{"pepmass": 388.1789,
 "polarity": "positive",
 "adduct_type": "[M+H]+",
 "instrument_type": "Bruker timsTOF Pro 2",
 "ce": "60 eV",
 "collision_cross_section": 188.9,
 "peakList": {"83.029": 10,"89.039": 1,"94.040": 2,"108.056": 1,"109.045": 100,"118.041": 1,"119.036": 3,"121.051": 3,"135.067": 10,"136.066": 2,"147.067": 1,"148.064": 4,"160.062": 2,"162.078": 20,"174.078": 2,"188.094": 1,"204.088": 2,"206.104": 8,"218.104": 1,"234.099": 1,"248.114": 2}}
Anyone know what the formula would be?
C19H22FN5O3
For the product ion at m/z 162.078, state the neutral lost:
C12H15FO3
Which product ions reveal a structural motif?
109.045 = fluorobenzyl
In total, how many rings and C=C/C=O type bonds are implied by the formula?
11
Functional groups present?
alcohol; benzene ring; morpholine; imidazole; pyrimidine; aryl fluoride
SMILES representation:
OC(COCc1ccccc1F)Cn1cnc2c(N3CCOCC3)ncnc21
